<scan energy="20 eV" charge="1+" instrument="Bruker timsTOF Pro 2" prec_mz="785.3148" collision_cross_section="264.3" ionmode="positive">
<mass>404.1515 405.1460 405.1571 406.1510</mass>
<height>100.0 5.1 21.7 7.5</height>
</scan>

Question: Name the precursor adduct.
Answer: [2M+Na]+
Question: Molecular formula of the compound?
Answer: C20H23N5OS
Question: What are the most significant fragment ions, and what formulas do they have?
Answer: 404.1515 C20H23N5NaOS+
